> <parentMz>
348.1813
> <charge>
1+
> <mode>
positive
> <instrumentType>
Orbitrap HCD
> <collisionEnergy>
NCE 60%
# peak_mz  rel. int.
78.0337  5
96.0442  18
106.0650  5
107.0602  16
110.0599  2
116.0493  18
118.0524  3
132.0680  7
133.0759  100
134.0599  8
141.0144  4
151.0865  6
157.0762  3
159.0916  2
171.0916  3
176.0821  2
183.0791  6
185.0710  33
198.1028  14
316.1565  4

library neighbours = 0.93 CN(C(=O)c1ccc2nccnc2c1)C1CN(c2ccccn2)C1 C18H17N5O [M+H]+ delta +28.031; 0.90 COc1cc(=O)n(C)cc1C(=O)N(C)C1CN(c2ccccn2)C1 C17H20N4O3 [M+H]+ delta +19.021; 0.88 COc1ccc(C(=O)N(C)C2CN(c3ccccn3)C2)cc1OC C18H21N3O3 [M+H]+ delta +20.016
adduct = [M+H]+
candidate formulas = C20H29NS2 (-0.3 ppm), C12H22F5N5O (-1.2 ppm), C20H21N5O (-1.7 ppm); 20 CHNOPSFCl formulas within 5 ppm
formula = C20H21N5O
fragments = 185.0710 C11H9N2O+, 133.0759 C8H9N2+, 116.0493 C8H6N+, 107.0602 C6H7N2+, 96.0442 C5H6NO+
smiles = c1ccccc1-c1cc(C(=O)N(C)C2CN(c3ccccn3)C2)n(C)n1
